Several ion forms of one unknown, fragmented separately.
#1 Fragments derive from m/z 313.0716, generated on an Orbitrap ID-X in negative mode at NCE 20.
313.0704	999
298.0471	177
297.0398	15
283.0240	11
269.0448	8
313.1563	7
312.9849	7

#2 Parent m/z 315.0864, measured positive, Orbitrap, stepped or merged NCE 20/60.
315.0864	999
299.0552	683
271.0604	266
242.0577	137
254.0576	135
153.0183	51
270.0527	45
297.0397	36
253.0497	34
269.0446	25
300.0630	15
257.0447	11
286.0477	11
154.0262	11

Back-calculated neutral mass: 314.0789 from 313.0716 as [M-H]-; 314.0791 from 315.0864 as [M+H]+.
Which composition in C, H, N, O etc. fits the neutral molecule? C17H14O6. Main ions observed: from the [M-H]- precursor, 298.0471 C16H10O6-. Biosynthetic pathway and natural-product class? Shikimates and Phenylpropanoids; Flavonoids. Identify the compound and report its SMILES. COc1ccc(-c2cc(=O)c3c(O)cc(O)cc3o2)cc1OC. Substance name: 4'-METHYLCHRYSOERIOL. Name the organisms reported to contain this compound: Artemisia ludoviciana, Artemisia frigida.
